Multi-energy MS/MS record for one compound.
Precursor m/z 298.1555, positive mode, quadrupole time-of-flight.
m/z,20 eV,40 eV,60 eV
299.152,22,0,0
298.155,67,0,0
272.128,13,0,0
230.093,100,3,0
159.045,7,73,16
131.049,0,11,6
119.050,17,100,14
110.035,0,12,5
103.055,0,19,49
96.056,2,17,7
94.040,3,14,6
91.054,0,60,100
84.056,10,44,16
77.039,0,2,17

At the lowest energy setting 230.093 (C12H12N3O2+) is the base peak; at the highest, 91.054 (C7H7+) is.
Name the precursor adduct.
[M+H]+
Major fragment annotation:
230.093 C12H12N3O2+, 131.049 C9H7O+, 119.050 C8H7O+, 110.035 C4H4N3O+, 103.055 C8H7+, 96.056 C4H6N3+, 94.040 C4H4N3+, 91.054 C7H7+
Formula:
C17H19N3O2
Library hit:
N-[1-(1-cyclopropylethyl)-1H-pyrazol-5-yl]-2,3-dihydro-1-benzofuran-3-carboxamide
Predicted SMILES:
CC(C1CC1)n1nccc1NC(=O)C1COc2ccccc21
